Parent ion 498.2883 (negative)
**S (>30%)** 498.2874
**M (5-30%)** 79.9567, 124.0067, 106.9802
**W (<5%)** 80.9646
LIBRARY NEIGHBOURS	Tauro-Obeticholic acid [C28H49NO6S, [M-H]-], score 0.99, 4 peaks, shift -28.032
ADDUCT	[M-H]-
CANDIDATE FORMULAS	C20H46N5O5PS (-0.3 ppm), C27H38FN5O3 (-0.6 ppm), C26H46Cl2F3N (-0.7 ppm), C26H45NO6S (-2.4 ppm), C27H41ClF3N3 (+2.9 ppm); 49 CHNOPSFCl formulas within 5 ppm
FORMULA	C26H45NO6S
NP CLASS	Terpenoids > Steroids
SMILES	CC(CCC(=O)NCCS(=O)(=O)O)C1CCC2C3C(O)CC4CC(O)CCC4(C)C3CCC12C
INSTRUMENT	Orbitrap ID-X
COLLISION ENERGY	NCE 60
